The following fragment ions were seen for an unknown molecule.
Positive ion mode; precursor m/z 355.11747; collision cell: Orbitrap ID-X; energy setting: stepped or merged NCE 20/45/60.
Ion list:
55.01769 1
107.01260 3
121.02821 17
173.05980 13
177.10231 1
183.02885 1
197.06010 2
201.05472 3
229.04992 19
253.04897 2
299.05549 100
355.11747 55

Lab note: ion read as [M+H-H2O]+, so M = 355.11747 + 17.0033 = 372.1208 Da.
A 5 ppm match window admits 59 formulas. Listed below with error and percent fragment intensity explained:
C18H22F2O4S +0.2 ppm, 99%
C20H20O7 -0.4 ppm, 99%
C10H18F2N6O7 +0.7 ppm, 100%
C13H20N6O5S -2.2 ppm, 99%
C14H21N4O6P +2.4 ppm, 100%
Coverage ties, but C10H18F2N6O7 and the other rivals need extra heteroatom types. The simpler C20H20O7 is right (-0.4 ppm; RDBE 11).
Product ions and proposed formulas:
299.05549 C16H11O6+, loss of C4H8
229.04992 C13H9O4+, loss of C7H10O2
Substructures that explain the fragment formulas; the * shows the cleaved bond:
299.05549 *Cc1c(O)cc(O)c2c(=O)c(O)c(-c3ccc(O)cc3)oc12
npclassifier: Shikimates and Phenylpropanoids > Flavonoids
The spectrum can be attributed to Noricaritin, C20H20O7, CC(C)(O)CCc1c(O)cc(O)c2c(=O)c(O)c(-c3ccc(O)cc3)oc12.
